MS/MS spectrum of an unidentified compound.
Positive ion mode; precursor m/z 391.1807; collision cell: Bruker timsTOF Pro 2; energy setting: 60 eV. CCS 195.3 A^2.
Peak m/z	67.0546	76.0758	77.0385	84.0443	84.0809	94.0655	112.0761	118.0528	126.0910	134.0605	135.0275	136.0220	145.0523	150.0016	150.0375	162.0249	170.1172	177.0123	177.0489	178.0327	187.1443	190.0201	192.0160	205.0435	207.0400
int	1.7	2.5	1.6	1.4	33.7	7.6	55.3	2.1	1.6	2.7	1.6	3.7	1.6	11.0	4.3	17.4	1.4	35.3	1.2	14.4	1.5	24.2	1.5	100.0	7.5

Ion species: [M+H]+. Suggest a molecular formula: C19H26N4O3S. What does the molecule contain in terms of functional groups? amide; alcohol; urea; benzene ring; piperidine; thiazole. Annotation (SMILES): CCc1ccc2nc(NC(=O)N3CCC(C(=O)NCCCO)CC3)sc2c1.
